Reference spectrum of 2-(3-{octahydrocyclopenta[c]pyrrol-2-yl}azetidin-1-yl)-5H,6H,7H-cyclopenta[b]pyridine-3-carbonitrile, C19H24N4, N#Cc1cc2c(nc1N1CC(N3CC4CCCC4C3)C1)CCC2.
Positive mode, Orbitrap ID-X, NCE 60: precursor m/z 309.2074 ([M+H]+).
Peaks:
-----
44.0495 [41] (C2H6N+)
56.0495 [24] (C3H6N+)
58.0650 [80] (C3H8N+)
67.0541 [35] (C5H7+)
81.0697 [138] (C6H9+)
95.0854 [103] (C7H11+)
124.1119 [1000] (C8H14N+)
136.1120 [32] (C9H14N+)
138.1279 [41] (C9H16N+)
143.0601 [34] (C9H7N2+)
150.1277 [212] (C10H16N+)
170.0713 [54] (C10H8N3+)
172.0868 [93] (C10H10N3+)
184.0870 [44] (C11H10N3+)
186.1026 [51] (C11H12N3+)
196.0871 [30] (C12H10N3+)
198.1025 [273] (C12H12N3+)
200.1182 [171] (C12H14N3+)
-----
